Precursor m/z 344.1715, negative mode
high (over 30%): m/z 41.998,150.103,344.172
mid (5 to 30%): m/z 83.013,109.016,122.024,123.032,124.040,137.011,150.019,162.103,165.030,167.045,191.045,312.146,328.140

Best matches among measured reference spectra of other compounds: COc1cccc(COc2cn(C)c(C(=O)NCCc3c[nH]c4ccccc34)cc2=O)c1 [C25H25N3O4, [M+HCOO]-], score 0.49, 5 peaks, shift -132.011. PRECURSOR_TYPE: [M-H]-. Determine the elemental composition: C17H23N5O3. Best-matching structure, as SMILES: CCc1nc(C2CCN(C(=O)c3ccc(OC)nc3OC)CC2)n[nH]1. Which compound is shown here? 3-[4-(5-ETHYL-4H-1,2,4-TRIAZOL-3-YL)PIPERIDINE-1-CARBONYL]-2,6-DIMETHOXYPYRIDINE. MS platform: Orbitrap ID-X. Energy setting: 45% (normalized).
